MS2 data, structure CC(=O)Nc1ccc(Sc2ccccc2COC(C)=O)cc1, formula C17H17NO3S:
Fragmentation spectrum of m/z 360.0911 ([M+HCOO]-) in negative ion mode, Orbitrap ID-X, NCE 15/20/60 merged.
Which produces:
44.998	19	CHO2-
59.013	39	C2H3O2-
150.001	3	C7H4NOS-
150.055	9
165.024	4	C8H7NOS-
272.074	4	C15H14NO2S-
314.085	100	C17H16NO3S-
